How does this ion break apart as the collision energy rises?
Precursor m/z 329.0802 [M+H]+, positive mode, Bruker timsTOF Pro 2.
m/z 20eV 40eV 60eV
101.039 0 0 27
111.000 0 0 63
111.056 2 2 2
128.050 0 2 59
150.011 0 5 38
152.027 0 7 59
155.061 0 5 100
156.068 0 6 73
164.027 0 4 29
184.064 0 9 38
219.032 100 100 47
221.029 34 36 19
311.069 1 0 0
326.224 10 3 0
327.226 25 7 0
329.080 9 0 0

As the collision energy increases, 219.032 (C11H8ClN2O+) gives way to 155.061 (C10H7N2+) as the dominant ion.
Fragments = 219.032 C11H8ClN2O+, 156.068 C10H8N2+, 155.061 C10H7N2+, 111.000 C6H4Cl+
Formula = C16H13ClN4O2
Smiles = Cc1c(C(=O)Nc2cccnc2O)cnn1-c1ccccc1Cl
